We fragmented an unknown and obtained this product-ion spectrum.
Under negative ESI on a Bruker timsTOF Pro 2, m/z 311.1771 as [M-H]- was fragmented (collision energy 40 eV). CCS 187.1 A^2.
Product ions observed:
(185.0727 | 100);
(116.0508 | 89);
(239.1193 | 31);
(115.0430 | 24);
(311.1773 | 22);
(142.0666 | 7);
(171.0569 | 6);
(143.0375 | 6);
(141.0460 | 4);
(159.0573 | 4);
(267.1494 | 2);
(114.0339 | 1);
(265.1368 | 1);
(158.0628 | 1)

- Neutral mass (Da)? 312.1838
- Ion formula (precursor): C19H23N2O2-
- For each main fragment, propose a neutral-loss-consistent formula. 239.1193 C15H15N2O-; 185.0727 C11H9N2O-; 116.0508 C8H6N-
- What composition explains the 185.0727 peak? C11H9N2O-
- Fragment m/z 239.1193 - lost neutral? C4H8O
- Empirical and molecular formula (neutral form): C19H24N2O2
- Substructures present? amide, benzene ring, indole
- SMILES: CCOC1CC(NC(=O)c2ccc3cc[nH]c3c2)C12CCCC2
